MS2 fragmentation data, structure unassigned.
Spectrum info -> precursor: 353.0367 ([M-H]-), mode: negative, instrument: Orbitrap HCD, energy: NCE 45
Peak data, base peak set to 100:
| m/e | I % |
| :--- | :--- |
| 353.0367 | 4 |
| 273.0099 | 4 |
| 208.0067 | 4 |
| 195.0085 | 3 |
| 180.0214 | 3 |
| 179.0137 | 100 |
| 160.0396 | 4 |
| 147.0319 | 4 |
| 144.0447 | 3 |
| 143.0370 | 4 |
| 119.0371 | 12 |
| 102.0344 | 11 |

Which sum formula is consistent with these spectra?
C15H15ClN2O4S
What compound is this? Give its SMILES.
CN(Cc1ccco1)S(=O)(=O)c1cc2c(cc1Cl)CCC(=O)N2
